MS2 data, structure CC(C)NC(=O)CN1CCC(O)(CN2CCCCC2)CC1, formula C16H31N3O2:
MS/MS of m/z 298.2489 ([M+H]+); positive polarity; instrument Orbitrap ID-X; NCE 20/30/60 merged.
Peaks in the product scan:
Intermediate (5–30 %): 150.128 280.239 110.096 152.143 98.060 72.080 84.080. Dominant (> 30 %): 298.249 213.160 197.165 108.081 195.149.
